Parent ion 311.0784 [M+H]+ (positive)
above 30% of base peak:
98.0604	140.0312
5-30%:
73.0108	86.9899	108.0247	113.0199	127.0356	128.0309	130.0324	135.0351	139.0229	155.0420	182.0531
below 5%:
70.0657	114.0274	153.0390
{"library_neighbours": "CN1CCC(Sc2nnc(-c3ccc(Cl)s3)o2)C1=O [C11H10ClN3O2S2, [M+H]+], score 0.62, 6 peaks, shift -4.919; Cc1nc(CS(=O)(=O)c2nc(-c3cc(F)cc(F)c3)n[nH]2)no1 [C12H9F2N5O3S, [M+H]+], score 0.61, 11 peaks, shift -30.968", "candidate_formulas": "C8H16ClN6O3P (+0.4 ppm), C13H12F2N4OS (+3.7 ppm), C10H19ClN4OS2 (+7.2 ppm); 64 CHNOPSFCl formulas within 10 ppm", "formula": "C13H12F2N4OS", "precursor_ion": "C13H13F2N4OS+", "fragments": "182.0531 C8H6F2N3+, 130.0324 C5H8NOS+, 113.0199 C6H3F2+, 98.0604 C5H8NO+, 86.9899 C3H3OS+, 73.0108 C3H5S+, 70.0657 C4H8N+", "smiles": "CN1CCC(Sc2n[nH]c(-c3cc(F)cc(F)c3)n2)C1=O", "instrument": "Bruker timsTOF Pro 2", "collision_energy": "60 eV", "ccs": "167.0"}
